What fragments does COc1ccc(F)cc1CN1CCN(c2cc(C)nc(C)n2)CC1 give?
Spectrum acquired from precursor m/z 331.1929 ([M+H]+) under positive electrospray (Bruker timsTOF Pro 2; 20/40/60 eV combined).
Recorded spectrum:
331.195|999,136.087|250,150.103|176,137.095|122,191.130|120,108.069|108,109.045|56,139.056|51,109.076|43,124.088|42,164.119|38
